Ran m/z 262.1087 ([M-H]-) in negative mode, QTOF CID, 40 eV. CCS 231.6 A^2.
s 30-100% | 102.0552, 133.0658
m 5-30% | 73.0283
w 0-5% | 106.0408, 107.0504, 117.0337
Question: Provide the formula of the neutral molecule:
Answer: C14H17NO4
Question: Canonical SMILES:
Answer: CC(CNC(=O)C1CCOc2ccccc21)C(=O)O
